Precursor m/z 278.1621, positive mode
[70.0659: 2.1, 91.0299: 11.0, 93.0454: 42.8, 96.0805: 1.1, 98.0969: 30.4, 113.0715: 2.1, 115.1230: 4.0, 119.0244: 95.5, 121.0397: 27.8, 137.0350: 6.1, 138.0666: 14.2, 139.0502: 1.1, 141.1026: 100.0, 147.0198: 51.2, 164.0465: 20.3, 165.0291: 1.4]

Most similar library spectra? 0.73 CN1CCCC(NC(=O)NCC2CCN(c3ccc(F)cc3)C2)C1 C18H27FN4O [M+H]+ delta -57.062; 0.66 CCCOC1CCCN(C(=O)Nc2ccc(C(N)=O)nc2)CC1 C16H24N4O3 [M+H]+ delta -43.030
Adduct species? [M+H]+
Which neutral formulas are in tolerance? C10H20FN5O3 (-0.7 ppm), C13H19N5O2 (+3.4 ppm), C8H19F4N5O (+8.1 ppm), C12H23NO6 (+8.2 ppm), C8H17F2N9 (-9.6 ppm); 10 CHNOPSFCl formulas within 10 ppm
Formula: C13H19N5O2
Product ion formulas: 164.0465 C7H6N3O2+, 147.0198 C7H3N2O2+, 141.1026 C7H13N2O+, 138.0666 C6H8N3O+, 121.0397 C6H5N2O+, 119.0244 C6H3N2O+, 98.0969 C6H12N+, 93.0454 C5H5N2+
Annotated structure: CN1CCC(NC(=O)Nc2cccc(C(N)=O)n2)CC1
Instrument: Bruker timsTOF Pro 2
Energy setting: 40 eV
